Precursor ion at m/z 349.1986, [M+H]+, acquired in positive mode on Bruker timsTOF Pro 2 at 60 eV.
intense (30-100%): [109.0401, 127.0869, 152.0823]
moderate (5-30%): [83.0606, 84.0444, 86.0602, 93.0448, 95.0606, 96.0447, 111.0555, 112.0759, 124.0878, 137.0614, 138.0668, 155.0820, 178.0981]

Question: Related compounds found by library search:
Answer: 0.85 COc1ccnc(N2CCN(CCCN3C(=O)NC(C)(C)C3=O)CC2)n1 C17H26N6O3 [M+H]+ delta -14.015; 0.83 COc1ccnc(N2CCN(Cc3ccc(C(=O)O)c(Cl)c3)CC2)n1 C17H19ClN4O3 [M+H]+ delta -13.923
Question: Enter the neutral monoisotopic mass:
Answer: 348.1910
Question: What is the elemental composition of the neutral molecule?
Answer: C16H24N6O3
Question: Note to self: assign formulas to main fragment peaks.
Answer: 178.0981 C9H12N3O+; 152.0823 C7H10N3O+; 127.0869 C6H11N2O+; 112.0759 C6H10NO+; 109.0401 C5H5N2O+; 96.0447 C5H6NO+; 95.0606 C5H7N2+; 83.0606 C4H7N2+
Question: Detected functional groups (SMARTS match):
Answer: imide, methoxy, tertiary amine, urea, piperazine, pyrimidine
Question: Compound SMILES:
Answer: COc1ccnc(N2CCN(CCN3C(=O)NC(C)(C)C3=O)CC2)n1
